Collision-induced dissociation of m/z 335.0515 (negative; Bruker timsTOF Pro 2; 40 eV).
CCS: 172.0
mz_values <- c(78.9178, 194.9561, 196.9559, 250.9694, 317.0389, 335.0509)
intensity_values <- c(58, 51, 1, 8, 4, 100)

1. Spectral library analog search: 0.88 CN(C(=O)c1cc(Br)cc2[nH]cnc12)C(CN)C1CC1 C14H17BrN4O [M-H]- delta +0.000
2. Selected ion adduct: [M-H]-
3. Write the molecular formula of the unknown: C14H17BrN4O
4. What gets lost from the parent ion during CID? H2O (water) to 317.0389
5. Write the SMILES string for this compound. NCC1CCCCN1C(=O)c1cc(Br)cc2[nH]cnc12
